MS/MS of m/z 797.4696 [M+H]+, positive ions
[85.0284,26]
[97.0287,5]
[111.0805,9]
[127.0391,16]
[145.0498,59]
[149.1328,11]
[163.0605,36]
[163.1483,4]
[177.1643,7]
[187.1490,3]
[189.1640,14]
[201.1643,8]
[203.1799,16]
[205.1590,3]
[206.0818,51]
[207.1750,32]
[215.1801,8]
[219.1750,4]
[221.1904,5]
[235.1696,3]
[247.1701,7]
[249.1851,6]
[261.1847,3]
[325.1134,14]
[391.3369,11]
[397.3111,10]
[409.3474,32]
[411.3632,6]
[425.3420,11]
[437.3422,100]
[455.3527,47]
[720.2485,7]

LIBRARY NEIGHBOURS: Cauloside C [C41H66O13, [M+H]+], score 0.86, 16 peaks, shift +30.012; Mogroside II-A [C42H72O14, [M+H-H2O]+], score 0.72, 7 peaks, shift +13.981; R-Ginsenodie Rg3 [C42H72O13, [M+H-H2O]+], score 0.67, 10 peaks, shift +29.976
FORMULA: C42H68O14
PRECURSOR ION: C42H69O14+
FRAGMENTS: 455.3527 C30H47O3+, 437.3422 C30H45O2+, 145.0498 C6H9O4+
RDBE: 9
CLASS: Terpene glycosides
NP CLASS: Terpenoids; Triterpenoids
NAME: (3beta,5xi,9xi)-3-{[2-O-(beta-D-Glucopyranosyl)-beta-D-glucopyranosyl]oxy}-23-hydroxyolean-12-en-28-oic acid
SMILES: CC1(C)CCC2(C(=O)O)CCC3(C)C(=CCC4C5(C)CCC(OC6OC(CO)C(O)C(O)C6OC6OC(CO)C(O)C(O)C6O)C(C)(CO)C5CCC43C)C2C1
MAIN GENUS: Hedera
INSTRUMENT: Orbitrap ID-X
COLLISION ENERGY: NCE 20%
